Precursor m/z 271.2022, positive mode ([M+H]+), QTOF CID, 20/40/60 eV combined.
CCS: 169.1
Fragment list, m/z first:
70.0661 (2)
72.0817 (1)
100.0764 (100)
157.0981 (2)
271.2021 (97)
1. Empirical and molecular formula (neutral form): C14H26N2O3
2. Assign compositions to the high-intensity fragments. 100.0764 C5H10NO+
3. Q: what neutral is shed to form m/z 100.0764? C9H17NO2
4. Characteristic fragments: 100.0764 = methylene-morpholinium
5. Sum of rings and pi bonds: 3
6. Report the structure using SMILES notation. C1COC(C(C)C)C1CNC(=O)CN1CCOCC1
